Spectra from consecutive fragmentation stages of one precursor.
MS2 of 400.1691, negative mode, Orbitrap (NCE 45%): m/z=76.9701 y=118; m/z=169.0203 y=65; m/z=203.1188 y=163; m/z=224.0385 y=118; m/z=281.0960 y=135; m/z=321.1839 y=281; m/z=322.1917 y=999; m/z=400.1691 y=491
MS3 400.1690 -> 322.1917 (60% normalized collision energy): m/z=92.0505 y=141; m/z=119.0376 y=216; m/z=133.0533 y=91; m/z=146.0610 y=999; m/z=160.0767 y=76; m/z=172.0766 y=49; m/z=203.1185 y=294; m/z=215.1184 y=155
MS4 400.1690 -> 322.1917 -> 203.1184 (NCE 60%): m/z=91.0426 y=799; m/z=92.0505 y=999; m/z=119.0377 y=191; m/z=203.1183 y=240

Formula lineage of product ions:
C21H26N3O3S- -(CH2O2S)-> C20H24N3O- -(C8H9N)-> C12H15N2O-
adduct: [M-H]-
formula: C21H27N3O3S
smiles: O=S(C)(=O)Nc1ccc(C(=O)C2CCN(CCc3cccc(C)n3)CC2)cc1
name: N-[4-[1-[2-(6-methylpyridin-2-yl)ethyl]piperidine-4-carbonyl]phenyl]methanesulfonamide
